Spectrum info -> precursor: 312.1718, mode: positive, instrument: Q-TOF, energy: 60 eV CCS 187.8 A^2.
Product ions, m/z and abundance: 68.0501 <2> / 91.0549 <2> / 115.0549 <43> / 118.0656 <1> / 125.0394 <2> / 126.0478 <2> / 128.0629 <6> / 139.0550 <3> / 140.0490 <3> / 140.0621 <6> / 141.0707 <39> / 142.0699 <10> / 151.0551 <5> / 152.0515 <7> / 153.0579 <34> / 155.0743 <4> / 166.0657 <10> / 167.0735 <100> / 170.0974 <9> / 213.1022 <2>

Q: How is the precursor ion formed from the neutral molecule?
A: [M+H]+
Q: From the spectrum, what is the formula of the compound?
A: C18H21N3O2
Q: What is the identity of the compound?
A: rac-N-[(3R,4R)-4-methoxypyrrolidin-3-yl]-5-(3-methylphenyl)pyridine-3-carboxamide
Q: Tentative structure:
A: COC1CNCC1NC(=O)c1cncc(-c2cccc(C)c2)c1
